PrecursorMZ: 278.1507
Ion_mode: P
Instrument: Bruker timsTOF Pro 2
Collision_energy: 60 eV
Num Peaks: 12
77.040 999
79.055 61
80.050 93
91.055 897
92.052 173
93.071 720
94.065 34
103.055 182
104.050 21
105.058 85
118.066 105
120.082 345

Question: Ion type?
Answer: [M+H]+
Question: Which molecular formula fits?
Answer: C14H19N3O3
Question: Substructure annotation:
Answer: amide; alcohol; pyridine; pyrrolidine
Question: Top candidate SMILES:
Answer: CC(C)c1cccc(C(=O)N2CCC(O)(C(N)=O)C2)n1
